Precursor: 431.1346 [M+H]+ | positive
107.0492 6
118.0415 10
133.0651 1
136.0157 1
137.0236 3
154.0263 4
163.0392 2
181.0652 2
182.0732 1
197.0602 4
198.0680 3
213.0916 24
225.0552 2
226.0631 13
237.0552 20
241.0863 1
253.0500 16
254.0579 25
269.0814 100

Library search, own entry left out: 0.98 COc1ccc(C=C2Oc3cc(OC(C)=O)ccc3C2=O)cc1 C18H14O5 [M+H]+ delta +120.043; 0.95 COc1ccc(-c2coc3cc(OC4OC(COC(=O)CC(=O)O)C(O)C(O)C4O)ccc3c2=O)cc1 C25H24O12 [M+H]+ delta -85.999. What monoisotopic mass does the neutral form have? 430.1264. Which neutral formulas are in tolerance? C11H24ClF4N6O3P (+0.3 ppm), C22H22O9 (+2.2 ppm), C12H20F2N6O9 (+3.1 ppm); 118 CHNOPSFCl formulas within 5 ppm. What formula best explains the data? C22H22O9. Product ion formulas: 269.0814 C16H13O4+, 254.0579 C15H10O4+, 253.0500 C15H9O4+, 237.0552 C15H9O3+, 226.0631 C14H10O3+, 118.0415 C8H6O+, 107.0492 C7H7O+. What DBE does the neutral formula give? 12. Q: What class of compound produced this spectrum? Isoflavonoids / Isoflavonoid O-glycosides. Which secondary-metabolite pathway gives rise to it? Shikimates and Phenylpropanoids > Isoflavonoids > Isoflavones. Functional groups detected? alcohol; methoxy; glycoside; benzene ring. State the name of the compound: Ononin. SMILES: COc1ccc(-c2coc3cc(OC4OC(CO)C(O)C(O)C4O)ccc3c2=O)cc1. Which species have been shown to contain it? Trifolium pratense, Glycyrrhiza uralensis and 56 more. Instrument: Orbitrap ID-X. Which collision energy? 60% (normalized).
